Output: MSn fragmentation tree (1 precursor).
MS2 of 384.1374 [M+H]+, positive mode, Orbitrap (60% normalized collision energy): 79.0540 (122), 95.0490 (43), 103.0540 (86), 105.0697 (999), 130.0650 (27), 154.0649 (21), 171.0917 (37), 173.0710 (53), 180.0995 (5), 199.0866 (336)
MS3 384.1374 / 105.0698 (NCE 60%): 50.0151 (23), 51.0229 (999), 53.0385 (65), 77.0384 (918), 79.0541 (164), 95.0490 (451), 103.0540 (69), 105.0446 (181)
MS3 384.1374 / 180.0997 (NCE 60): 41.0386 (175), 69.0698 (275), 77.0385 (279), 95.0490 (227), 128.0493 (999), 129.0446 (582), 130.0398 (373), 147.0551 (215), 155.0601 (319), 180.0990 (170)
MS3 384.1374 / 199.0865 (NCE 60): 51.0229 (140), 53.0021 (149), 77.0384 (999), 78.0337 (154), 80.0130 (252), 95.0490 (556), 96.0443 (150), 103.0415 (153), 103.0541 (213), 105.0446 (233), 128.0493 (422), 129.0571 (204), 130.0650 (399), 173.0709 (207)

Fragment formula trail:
C20H22N3O3S+, minus C12H13N3O3S gives C8H9+
C20H22N3O3S+, minus C8H11NO2S gives C12H11N2O+
1. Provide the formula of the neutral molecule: C20H21N3O3S
2. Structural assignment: O=c1ccc(-c2ccccc2)nn1CCNS(=O)(=O)CCc1ccccc1
